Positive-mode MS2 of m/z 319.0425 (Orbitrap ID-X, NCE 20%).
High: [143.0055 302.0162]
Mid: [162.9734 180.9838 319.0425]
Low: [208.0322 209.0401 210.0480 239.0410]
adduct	[M+H]+
formula	C11H12ClFN4O2S
fragments	302.0162 C11H10ClFN3O2S+, 143.0055 C7H5ClF+
neutral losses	H3N (ammonia) to 302.0162
smiles	NS(=O)(=O)CCc1cn(Cc2ccc(F)c(Cl)c2)nn1
